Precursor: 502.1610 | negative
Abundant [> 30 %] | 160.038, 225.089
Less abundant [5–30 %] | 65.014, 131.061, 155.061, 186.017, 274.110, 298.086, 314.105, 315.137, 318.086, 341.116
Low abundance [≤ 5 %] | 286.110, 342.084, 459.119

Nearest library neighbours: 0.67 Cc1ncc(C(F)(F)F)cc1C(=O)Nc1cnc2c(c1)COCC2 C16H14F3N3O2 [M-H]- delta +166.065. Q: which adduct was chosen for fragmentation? [M-H]-. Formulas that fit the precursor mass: C26H20F3N7O (+0.3 ppm), C22H31ClF5NO2S (-0.3 ppm), C36H22FNO (-0.5 ppm), C15H28F2N7O8P (-4.4 ppm), C14H33Cl2F2N7O4S (+4.6 ppm); 180 CHNOPSFCl formulas within 5 ppm. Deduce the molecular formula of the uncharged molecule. C26H20F3N7O. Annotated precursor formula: C26H19F3N7O-. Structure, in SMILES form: Cc1ccc(C(=O)Nc2cccc(C(F)(F)F)c2)cc1Nc1nc(-c2cccnc2)nc2c1cnn2C. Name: NVP-BHG712. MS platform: Orbitrap ID-X. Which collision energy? 60% (normalized).
